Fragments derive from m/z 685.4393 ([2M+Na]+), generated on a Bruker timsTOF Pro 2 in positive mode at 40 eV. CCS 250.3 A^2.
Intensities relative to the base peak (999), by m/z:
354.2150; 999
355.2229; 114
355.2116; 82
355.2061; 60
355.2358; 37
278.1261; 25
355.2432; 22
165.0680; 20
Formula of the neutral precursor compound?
C19H29N3O2
What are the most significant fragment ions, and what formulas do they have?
354.2150 C19H29N3NaO2+
Which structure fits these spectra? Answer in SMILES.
c1cccc(N2CCCC(N(C)CC(O)CN3CCCC3=O)C2)c1
